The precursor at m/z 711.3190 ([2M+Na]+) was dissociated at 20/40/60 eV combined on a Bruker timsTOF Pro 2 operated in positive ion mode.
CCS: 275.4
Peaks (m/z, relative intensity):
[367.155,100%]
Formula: C15H22F2N4O3
Precursor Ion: C30H44F4N8NaO6+
